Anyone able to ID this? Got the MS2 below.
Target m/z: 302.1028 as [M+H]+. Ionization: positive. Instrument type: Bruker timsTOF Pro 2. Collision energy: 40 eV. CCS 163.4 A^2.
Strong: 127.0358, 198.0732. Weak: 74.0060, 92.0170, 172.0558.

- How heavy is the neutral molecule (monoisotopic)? 301.0948
- Identify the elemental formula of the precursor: C14H18F2NO2S+
- Fragment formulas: 198.0732 C10H10F2NO+, 127.0358 C7H5F2+
- Ion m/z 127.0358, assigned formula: C7H5F2+
- What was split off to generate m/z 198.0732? C4H8OS
- Give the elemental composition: C14H17F2NO2S
- Total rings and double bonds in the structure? 6
- Can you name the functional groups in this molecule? amide, benzene ring, aryl fluoride
- Which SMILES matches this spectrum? CC1(C)CS(=O)CCN1C(=O)Cc1c(F)cccc1F
